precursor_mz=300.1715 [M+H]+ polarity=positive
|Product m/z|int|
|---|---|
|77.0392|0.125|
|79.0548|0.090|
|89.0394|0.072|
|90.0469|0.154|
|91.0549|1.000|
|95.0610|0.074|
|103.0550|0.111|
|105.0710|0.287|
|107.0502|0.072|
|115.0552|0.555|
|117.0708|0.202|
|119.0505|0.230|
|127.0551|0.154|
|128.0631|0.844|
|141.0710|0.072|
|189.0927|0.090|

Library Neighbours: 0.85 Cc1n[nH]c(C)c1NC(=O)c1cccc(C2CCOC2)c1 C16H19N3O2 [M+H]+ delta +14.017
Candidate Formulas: C17H21N3O2 (+2.8 ppm), C12H21F4N3O (+7.2 ppm), C14H25N3O2S (-8.4 ppm); 21 CHNOPSFCl formulas within 10 ppm
Formula: C17H21N3O2
Diagnostic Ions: 91.0549 = benzyl/tropylium; 77.0392 = phenyl
Smiles: Cc1n[nH]c(C)c1NC(=O)c1cccc(C2CCCOC2)c1
Instrument: Bruker timsTOF Pro 2
Collision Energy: 60 eV
Ccs: 184.8
